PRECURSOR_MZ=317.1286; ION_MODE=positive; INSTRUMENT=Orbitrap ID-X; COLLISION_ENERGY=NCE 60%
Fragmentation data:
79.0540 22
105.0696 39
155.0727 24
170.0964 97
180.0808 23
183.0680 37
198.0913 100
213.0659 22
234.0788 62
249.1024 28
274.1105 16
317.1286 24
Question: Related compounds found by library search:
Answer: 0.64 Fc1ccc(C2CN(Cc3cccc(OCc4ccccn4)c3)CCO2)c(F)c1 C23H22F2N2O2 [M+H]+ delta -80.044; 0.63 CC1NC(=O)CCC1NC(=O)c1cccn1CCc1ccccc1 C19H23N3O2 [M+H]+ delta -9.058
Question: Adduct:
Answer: [M+H]+
Question: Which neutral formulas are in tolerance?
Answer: C20H16N2O2 (+0.5 ppm), C17H20ClF3 (+2.4 ppm), C15H19F3N2S (-2.5 ppm), C11H25ClN2O4S (-3.3 ppm); 27 CHNOPSFCl formulas within 5 ppm
Question: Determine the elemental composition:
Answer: C20H16N2O2
Question: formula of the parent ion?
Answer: C20H17N2O2+
Question: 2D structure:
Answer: Cc1ccc(-n2c(-c3ccco3)nc3ccccc3c2=O)c(C)c1
Question: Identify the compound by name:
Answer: 3-(2,4-dimethylphenyl)-2-(2-furyl)-4(3H)-quinazolinone
